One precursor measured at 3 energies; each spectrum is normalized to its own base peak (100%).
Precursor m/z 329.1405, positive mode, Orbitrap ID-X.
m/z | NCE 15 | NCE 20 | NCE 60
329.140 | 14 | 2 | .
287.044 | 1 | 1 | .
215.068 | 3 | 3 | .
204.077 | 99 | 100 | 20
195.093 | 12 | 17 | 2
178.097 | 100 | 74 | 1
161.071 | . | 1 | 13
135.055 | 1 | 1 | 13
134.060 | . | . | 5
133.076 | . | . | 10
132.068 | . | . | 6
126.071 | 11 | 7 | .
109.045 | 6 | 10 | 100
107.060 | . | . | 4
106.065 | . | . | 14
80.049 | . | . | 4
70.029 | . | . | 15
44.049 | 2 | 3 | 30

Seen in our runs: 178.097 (C9H12N3O+) tops the low-energy scan, 109.045 (C7H6F+) tops the high-energy scan.
1. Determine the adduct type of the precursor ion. [M+H]+
2. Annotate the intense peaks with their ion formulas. 204.077 C10H10N3O2+, 195.093 C10H12FN2O+, 178.097 C9H12N3O+, 161.071 C9H9N2O+, 135.055 C7H7N2O+, 133.076 C8H9N2+, 126.071 C7H9FN+, 109.045 C7H6F+
3. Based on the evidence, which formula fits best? C17H17FN4O2
4. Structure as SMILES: O=C(NCCn1cc(-c2ccco2)cn1)NCc1ccc(F)cc1
